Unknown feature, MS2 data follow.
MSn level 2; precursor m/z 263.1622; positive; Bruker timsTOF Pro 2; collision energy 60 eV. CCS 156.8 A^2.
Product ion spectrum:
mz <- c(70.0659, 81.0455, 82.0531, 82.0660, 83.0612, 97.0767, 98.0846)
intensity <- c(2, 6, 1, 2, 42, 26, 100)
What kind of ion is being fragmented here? [M+H]+
Neutral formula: C12H18N6O
Annotated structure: Cc1noc(C2CN(Cc3cc[nH]n3)CCN2C)n1
